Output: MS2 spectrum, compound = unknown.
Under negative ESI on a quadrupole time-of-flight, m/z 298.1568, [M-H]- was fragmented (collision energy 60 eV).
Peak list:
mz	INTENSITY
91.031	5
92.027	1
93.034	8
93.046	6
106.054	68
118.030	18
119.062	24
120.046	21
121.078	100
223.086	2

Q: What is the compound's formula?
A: C17H21N3O2
Q: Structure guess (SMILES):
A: c1(CNC(=O)c2cnc(CC)nc2C)ccc(OCC)cc1
